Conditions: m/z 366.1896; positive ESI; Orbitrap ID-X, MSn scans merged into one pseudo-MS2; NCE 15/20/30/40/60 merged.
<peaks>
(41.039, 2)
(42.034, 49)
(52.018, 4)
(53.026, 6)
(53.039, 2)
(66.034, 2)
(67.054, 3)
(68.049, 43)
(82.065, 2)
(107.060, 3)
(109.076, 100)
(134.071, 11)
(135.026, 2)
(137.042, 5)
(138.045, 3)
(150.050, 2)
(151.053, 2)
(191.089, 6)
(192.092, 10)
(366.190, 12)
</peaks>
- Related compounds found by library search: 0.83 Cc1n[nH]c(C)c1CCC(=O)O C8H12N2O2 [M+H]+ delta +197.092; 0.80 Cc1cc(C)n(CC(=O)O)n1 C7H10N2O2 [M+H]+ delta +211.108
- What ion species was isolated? [M+H]+
- Which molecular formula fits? C18H22F3N5
- Annotate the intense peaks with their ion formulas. 109.076 C6H9N2+, 68.049 C4H6N+, 42.034 C2H4N+
- The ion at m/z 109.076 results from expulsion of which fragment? C12H14F3N3
- Annotation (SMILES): Cc1nn(C)cc1CN1CCC2CN(c3ccc(C(F)(F)F)cn3)CC21
